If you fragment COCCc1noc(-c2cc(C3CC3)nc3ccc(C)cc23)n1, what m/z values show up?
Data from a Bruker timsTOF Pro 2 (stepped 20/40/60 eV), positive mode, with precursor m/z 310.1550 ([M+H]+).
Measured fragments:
m/z = 142.066; 154.066; 155.063; 156.077; 167.074; 168.081; 181.084; 182.097; 183.105; 209.108; 210.101; 224.119; 225.104; 252.114; 310.156
abundance = 4; 3; 4; 2; 25; 21; 4; 26; 84; 6; 2; 4; 5; 28; 100
